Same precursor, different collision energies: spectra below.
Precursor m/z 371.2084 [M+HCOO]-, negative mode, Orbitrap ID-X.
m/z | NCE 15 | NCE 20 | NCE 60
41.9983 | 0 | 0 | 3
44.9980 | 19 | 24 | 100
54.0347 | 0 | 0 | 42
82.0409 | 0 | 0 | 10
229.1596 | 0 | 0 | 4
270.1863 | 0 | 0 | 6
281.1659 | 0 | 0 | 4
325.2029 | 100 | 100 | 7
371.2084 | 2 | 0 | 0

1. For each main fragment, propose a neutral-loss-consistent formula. 325.2029 C19H25N4O-
2. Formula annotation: C19H26N4O
3. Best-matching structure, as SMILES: Cn1nncc1CNC(=O)c1ccc2c(c1)C(C)(C)CCC2(C)C
